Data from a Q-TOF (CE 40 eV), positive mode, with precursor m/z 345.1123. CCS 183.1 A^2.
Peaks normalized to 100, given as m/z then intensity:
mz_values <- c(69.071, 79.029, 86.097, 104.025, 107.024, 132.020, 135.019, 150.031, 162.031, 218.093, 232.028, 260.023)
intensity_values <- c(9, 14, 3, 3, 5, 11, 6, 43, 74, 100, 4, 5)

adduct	[M+H]+
neutral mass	344.1040
precursor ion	C17H18ClN4O2+
fragments	162.031 C7H4N3O2+; 150.031 C6H4N3O2+; 79.029 C4H3N2+
formula	C17H17ClN4O2
rdbe	11
groups	amide, benzene ring, pyrrolidine, aryl chloride
smiles	CC1CCN(C(=O)c2nccnc2C(=O)Nc2ccc(Cl)cc2)C1
